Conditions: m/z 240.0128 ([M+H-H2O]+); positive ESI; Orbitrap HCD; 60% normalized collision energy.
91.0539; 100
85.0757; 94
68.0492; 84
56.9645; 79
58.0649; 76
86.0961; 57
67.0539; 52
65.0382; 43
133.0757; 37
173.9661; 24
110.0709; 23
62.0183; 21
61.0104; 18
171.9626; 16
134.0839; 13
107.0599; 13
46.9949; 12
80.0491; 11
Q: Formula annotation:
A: C9H12BrN3O
Q: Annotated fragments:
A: 68.0492 C4H6N+, 67.0539 C5H7+, 58.0649 C3H8N+
Q: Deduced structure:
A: OC1(CNc2ncncc2Br)CCC1
